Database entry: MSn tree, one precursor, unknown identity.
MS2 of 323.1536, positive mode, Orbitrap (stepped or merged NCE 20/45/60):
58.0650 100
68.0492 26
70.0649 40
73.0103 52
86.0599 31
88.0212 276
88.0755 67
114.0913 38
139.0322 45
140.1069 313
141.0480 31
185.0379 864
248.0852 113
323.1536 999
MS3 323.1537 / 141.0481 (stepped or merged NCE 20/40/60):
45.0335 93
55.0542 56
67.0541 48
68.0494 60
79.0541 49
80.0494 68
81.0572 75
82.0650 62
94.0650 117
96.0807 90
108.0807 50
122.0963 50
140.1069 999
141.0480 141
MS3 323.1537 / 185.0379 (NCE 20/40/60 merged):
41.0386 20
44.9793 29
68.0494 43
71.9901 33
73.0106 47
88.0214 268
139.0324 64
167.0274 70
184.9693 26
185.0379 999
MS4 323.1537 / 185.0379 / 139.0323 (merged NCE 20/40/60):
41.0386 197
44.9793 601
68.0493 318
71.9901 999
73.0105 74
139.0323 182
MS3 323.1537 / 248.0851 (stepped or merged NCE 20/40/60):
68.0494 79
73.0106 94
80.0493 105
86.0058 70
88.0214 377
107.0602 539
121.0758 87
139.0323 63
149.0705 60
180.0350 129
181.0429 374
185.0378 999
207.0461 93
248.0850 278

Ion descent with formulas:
C15H23N4O2S+, minus C9H14N2O2 gives C6H9N2S+
C15H23N4O2S+, minus C3H9NO gives C12H14N3OS+
Q: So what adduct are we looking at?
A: [M+H]+
Q: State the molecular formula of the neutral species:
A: C15H22N4O2S
Q: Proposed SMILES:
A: CN1CCOC2CCN(C(=O)c3csc(NC4CC4)n3)CC21
